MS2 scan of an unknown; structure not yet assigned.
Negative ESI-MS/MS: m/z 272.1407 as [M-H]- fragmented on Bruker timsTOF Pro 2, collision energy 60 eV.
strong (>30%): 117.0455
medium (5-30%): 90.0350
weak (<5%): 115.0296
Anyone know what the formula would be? C15H19N3O2. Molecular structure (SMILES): CC(NC(=O)C(=O)Nc1ccc(C#N)cc1)C(C)(C)C.
